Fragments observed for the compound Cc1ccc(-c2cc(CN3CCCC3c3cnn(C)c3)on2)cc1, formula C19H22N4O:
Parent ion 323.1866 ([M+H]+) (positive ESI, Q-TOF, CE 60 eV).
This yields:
77.039	18	C6H5+
80.050	11	C5H6N+
83.061	6	C4H7N2+
91.054	38	C7H7+
92.050	13	C6H6N+
93.058	33	C6H7N+
94.065	34	C6H8N+
95.061	100	C5H7N2+
105.045	6	C6H5N2+
106.065	9	C7H8N+
107.072	7	C7H9N+
108.081	16	C7H10N+
117.058	9	C8H7N+
118.066	16	C8H8N+
119.061	22	C7H7N2+
120.068	13	C7H8N2+
133.076	17	C8H9N2+
135.092	25	C8H11N2+
144.081	8	C10H10N+
185.107	6	C12H13N2+
